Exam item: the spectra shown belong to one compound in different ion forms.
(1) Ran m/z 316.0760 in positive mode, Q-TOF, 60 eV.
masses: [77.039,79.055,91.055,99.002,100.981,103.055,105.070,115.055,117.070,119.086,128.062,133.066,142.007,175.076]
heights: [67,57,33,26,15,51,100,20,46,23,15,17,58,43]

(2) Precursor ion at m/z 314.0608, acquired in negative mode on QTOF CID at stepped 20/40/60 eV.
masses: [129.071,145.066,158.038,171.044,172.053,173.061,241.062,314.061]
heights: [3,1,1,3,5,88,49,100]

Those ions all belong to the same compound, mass 315.0687 from 316.0760 as [M+H]+, 315.0681 from 314.0608 as [M-H]-.
{"formula": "C15H13N3O3S", "fragments": "from the [M+H]+ precursor, 175.076 C11H11O2+; 142.007 C4H4N3OS+; 117.070 C9H9+; 99.002 C3H3N2S+; 77.039 C6H5+", "smiles": "Cc1cc(C)c2c(=O)cc(C(=O)Nc3nnc(C)s3)oc2c1"}
